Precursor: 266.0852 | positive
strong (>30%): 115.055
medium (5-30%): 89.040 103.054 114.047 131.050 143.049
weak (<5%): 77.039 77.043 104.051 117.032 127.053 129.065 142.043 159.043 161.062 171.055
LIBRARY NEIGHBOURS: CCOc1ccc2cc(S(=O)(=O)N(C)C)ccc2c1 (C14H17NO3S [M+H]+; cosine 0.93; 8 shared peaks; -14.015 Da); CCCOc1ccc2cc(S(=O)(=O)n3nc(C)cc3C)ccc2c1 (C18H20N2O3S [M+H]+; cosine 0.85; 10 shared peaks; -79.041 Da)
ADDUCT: [M+H]+
NEUTRAL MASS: 265.0773
FORMULA: C13H15NO3S
SMILES: CCOc1ccc2cc(S(=O)(=O)NC)ccc2c1
INSTRUMENT: Bruker timsTOF Pro 2
COLLISION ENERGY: 60 eV
CCS: 157.6
